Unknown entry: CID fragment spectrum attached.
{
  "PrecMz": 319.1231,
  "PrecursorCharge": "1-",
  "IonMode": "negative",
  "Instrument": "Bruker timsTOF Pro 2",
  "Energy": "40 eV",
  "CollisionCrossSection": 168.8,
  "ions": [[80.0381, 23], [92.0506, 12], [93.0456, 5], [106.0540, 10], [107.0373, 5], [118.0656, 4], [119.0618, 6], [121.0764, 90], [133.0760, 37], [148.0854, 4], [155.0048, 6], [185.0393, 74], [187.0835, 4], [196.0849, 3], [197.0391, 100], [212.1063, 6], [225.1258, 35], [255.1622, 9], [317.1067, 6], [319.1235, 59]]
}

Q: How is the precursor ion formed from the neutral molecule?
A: [M-H]-
Q: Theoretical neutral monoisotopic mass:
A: 320.1307
Q: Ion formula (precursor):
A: C15H19N4O2S-
Q: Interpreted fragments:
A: 225.1258 C14H15N3-; 197.0391 C8H9N2O2S-; 185.0393 C7H9N2O2S-; 133.0760 C8H9N2-; 121.0764 C7H9N2-; 106.0540 C6H6N2-; 92.0506 C6H6N-; 80.0381 C4H4N2-
Q: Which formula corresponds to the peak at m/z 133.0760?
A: C8H9N2-
Q: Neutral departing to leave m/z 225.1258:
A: CH4NO2S
Q: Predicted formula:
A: C15H20N4O2S
Q: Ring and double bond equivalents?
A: 8
Q: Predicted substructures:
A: aniline nitrogen; sulfonamide; benzene ring; piperidine; pyrazole
Q: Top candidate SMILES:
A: CNS(=O)(=O)c1ccc(N2CCCC(c3ccn[nH]3)C2)cc1
Q: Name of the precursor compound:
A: N-methyl-4-[3-(1H-pyrazol-5-yl)piperidin-1-yl]benzene-1-sulfonamide
